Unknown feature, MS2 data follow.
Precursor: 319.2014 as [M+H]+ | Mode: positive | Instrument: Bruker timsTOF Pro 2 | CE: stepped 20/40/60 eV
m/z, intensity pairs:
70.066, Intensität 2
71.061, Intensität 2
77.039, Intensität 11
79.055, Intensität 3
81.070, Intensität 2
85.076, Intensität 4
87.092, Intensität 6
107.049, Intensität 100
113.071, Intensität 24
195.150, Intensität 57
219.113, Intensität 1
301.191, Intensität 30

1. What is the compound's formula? C18H26N2O3
2. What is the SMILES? CC(O)(CC(=O)N1CCN(Cc2ccc(O)cc2)CC1)C1CC1
3. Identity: 3-cyclopropyl-3-hydroxy-1-{4-[(4-hydroxyphenyl)methyl]piperazin-1-yl}butan-1-one
